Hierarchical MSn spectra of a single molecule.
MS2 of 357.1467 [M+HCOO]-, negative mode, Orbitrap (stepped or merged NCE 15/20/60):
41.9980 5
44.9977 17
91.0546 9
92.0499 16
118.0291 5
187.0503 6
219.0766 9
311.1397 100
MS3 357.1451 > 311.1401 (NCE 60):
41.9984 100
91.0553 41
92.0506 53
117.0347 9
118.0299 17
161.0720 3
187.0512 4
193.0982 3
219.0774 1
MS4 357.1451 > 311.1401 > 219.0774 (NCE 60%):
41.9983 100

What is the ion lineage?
C19H21N2O5- -(CH2O2)-> C18H19N2O3- -(C7H8)-> C11H11N2O3-
formula: C18H20N2O3
smiles: c1(NC(=O)Cc2ccccc2)cccc(C(=O)NCCOC)c1
